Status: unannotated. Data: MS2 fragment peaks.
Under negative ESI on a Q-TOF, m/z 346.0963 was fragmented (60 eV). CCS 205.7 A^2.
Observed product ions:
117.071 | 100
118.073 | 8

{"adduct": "[M-H]-", "formula": "C17H18ClN3O3", "groups": "carboxylic acid, amide, benzene ring, pyrrolidine, pyrazole, aryl chloride", "name": "rac-(3R,4R)-1-(4-chloro-1,5-dimethyl-1H-pyrazole-3-carbonyl)-4-phenylpyrrolidine-3-carboxylic acid", "smiles": "C1C(c2ccccc2)C(C(=O)O)CN1C(=O)c1nn(C)c(C)c1Cl"}
